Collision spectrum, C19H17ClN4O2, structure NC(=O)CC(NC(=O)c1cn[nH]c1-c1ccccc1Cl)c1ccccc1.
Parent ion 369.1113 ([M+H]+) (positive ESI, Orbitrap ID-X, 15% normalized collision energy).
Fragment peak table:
Big peaks: m/z 205.0165; 310.0741; 352.0843
Mid-size peaks: m/z 106.0651; 131.0492; 165.1022; 222.0429
Small peaks: m/z 148.0756; 369.1102
